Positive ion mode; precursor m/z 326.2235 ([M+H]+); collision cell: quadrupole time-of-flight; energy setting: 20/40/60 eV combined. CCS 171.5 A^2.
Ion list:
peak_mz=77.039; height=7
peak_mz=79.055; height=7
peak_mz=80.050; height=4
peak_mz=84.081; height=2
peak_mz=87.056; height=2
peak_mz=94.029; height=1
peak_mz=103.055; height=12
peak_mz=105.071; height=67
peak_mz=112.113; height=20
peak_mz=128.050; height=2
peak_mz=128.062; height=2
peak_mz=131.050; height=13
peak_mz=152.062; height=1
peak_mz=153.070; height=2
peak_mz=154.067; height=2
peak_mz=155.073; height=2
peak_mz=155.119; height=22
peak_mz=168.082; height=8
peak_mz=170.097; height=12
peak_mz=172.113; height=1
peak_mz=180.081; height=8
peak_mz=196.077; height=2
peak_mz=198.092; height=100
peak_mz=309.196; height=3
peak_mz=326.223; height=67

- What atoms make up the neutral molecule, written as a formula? C20H27N3O
- Assigned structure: C1C(C(C)N)CCCN1C(=O)c1cccn1CCc1ccccc1
